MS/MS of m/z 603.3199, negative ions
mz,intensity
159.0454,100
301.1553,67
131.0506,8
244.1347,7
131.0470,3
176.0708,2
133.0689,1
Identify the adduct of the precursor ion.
[2M-H]-
Neutral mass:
302.1630
What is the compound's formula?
C17H22N2O3
Assign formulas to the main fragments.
301.1553 C17H21N2O3-; 244.1347 C15H18NO2-; 159.0454 C10H7O2-; 131.0506 C9H7O-
Which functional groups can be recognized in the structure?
amide; phenol; benzene ring; piperidine
Predicted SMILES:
CNC(=O)C1CCN(C(=O)C2CCc3cccc(O)c32)CC1
Name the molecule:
1-(7-hydroxy-2,3-dihydro-1H-indene-1-carbonyl)-N-methylpiperidine-4-carboxamide
Which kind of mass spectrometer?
Bruker timsTOF Pro 2
Collision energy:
60 eV
CCS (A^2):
234.5
